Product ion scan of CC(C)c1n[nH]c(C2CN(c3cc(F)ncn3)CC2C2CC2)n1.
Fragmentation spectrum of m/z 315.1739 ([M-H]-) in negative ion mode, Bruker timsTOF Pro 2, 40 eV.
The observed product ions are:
high (> 30 %) | 174.1041	190.1351
mid (5–30 %) | 112.0319	123.0811	149.0959	178.0781	188.1193	299.1423	315.1750
low (≤ 5 %) | 110.0166
Collision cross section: 180.2
